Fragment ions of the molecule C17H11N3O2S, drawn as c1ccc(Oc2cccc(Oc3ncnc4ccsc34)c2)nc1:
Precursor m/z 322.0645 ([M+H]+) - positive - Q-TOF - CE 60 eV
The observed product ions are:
moz: 198.025, height: 144, ann: C11H6N2S+; moz: 172.022, height: 145; moz: 170.061, height: 933, ann: C11H8NO+; moz: 155.061, height: 103; moz: 153.013, height: 124, ann: C6H5N2OS+; moz: 141.058, height: 999, ann: C10H7N+; moz: 140.050, height: 192, ann: C10H6N+; moz: 135.986, height: 279, ann: C6H2NOS+; moz: 135.002, height: 179, ann: C6H3N2S+; moz: 126.001, height: 562; moz: 116.051, height: 476; moz: 115.055, height: 875; moz: 98.006, height: 503; moz: 89.039, height: 175; moz: 78.034, height: 545, ann: C5H4N+; moz: 70.995, height: 252
Collision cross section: 172.0
